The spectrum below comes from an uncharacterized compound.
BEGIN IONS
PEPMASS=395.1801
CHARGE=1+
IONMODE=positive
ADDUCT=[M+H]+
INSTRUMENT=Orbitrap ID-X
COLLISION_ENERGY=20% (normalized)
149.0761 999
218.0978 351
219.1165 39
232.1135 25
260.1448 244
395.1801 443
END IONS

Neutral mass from [M+H]+: 395.1801 - 1.0073 = 394.1728 Da.
Formula: C20H27FN2O3S, +0.5 ppm, RDBE 8 (one of 57 candidates at 5 ppm).
With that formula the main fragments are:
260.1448 C16H19FNO+, loss of C4H9NO2S
219.1165 C9H19N2O2S+, loss of C11H9FO
218.0978 C13H13FNO+, loss of C7H15NO2S
149.0761 C10H10F+, loss of C10H18N2O3S
Substructure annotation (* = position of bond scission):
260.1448 *C1CCN(C(=O)C2(c3cccc(F)c3)CCC2)CC1
219.1165 *N1CCC(N2CCS(=O)(=O)CC2)CC1
149.0761 *C1(c2cccc(F)c2)CCC1
This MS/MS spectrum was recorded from C1CC(C(=O)N2CCC(N3CCS(=O)(=O)CC3)CC2)(c2cccc(F)c2)C1, which has the formula C20H27FN2O3S.
